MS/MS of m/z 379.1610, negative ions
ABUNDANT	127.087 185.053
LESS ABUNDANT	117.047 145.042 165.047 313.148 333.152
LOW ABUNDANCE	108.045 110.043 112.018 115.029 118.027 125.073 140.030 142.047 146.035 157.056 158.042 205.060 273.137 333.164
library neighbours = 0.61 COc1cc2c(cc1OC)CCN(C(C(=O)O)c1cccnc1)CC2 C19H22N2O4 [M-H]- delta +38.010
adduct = [M+HCOO]-
formula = C14H21F3N4O2
fragments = 185.053 C8H7F2N2O-, 165.047 C8H6FN2O-, 127.087 C6H11N2O-
smiles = CCN1CCN(C(=O)NCC23CNCC2(C(F)(F)F)C3)CC1=O
instrument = Bruker timsTOF Pro 2
collision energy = 40 eV
ccs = 184.7
